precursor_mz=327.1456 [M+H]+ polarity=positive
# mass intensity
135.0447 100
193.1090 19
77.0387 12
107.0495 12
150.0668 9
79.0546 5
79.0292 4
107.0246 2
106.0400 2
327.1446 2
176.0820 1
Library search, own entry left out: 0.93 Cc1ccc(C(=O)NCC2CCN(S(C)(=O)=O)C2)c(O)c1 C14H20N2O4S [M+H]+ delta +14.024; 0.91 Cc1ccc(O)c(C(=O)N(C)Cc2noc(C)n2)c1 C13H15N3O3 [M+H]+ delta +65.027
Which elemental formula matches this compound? C17H18N4O3
Molecular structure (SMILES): Cc1ccc(C(=O)N2CCN(C(=O)c3cnccn3)CC2)c(O)c1
MS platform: Bruker timsTOF Pro 2
Energy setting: 20/40/60 eV combined
CCS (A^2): 176.2
